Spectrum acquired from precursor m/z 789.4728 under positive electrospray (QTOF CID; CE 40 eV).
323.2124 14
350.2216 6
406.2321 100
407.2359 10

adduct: [2M+Na]+
formula: C20H29N7O
fragments: 406.2321 C20H29N7NaO+
